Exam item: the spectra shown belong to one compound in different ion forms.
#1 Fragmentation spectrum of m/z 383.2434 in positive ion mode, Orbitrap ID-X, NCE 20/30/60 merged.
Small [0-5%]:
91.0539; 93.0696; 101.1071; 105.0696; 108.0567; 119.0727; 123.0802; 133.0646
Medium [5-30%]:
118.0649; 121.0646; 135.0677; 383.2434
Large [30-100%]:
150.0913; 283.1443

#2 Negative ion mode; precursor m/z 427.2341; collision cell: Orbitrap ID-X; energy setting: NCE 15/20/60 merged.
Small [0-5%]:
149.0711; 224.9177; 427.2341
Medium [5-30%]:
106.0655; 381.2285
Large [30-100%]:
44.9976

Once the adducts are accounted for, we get 382.2361 from 383.2434 as [M+H]+, 382.2359 from 427.2341 as [M+HCOO]-.
Formula: C22H30N4O2
Fragments: from the [M+H]+ precursor, 283.1443 C17H19N2O2+, 150.0913 C9H12NO+, 135.0677 C8H9NO+, 121.0646 C8H9O+, 118.0649 C8H8N+
Smiles: COc1ccc(C(CNC(=O)Nc2cccc(C)c2)N2CCN(C)CC2)cc1
